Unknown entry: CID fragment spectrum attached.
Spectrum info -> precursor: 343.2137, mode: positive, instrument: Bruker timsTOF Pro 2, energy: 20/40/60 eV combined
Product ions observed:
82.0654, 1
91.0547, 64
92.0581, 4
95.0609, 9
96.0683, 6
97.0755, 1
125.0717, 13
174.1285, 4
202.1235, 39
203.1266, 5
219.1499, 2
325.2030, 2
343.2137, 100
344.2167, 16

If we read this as [M+H]+, the neutral should be 343.2137 - 1.0073 = 342.2064 Da.
The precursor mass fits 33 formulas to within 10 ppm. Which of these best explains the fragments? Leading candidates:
C16H27FN4O3 -0.9 ppm, 66%
C17H31N2O3P -2.4 ppm, 62%
C19H26N4O2 +2.5 ppm, 87%
C14H27ClN8 +5.0 ppm, 75%
C12H23FN10O +7.0 ppm, 84%
Parsimony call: C19H26N4O2 (+2.5 ppm, RDBE 9) beats C12H23FN10O, which covers the fragments equally but needs more heteroatom kinds.
Sub-formulas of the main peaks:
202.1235 C13H16NO+, loss of C6H11N3O
174.1285 C12H16N+, loss of C7H11N3O2
125.0717 C6H9N2O+, loss of C13H18N2O
96.0683 C5H8N2+, loss of C14H19N2O2
95.0609 C5H7N2+, loss of C14H20N2O2
91.0547 C7H7+, loss of C12H20N4O2; benzyl/tropylium
Rough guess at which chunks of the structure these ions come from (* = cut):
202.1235 *C(=O)C1CCN(Cc2ccccc2)CC1
174.1285 *C1CCN(Cc2ccccc2)CC1
125.0717 *C(CO)c1ccnn1C
96.0683 *C(*)c1ccnn1C
Our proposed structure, Cn1nccc1C(CO)NC(=O)C1CCN(Cc2ccccc2)CC1, matches the formula C19H26N4O2.
